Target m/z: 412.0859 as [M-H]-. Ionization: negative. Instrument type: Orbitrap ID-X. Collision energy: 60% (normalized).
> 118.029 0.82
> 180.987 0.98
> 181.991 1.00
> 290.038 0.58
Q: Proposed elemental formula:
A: C21H19NO6S
Q: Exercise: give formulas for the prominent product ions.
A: 118.029 C7H4NO-
Q: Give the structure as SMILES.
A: COc1ccccc1Oc1ccc(S(=O)(=O)Nc2ccc3c(c2)OCCO3)cc1
